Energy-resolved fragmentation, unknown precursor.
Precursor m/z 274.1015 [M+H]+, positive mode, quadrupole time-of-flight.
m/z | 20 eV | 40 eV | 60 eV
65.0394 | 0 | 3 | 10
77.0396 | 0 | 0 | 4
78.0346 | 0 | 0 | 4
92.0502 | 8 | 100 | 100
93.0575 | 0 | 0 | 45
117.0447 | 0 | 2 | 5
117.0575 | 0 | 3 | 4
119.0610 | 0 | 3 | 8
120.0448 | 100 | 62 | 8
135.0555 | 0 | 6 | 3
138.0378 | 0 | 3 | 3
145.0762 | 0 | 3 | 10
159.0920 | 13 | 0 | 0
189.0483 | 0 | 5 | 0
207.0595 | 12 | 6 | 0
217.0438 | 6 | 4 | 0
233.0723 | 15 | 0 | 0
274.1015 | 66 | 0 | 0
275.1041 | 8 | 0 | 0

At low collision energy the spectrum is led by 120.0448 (C7H6NO+); at high energy, 92.0502 (C6H6N+) takes over.
Which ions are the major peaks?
159.0920 C10H11N2+; 120.0448 C7H6NO+; 93.0575 C6H7N+; 92.0502 C6H6N+
Which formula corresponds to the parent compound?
C14H15N3OS
What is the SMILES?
Cc1ccc(C(=O)N(c2nc(C)cs2)C2CC2)cn1
Any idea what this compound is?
N-cyclopropyl-6-methyl-N-(4-methyl-1,3-thiazol-2-yl)pyridine-3-carboxamide
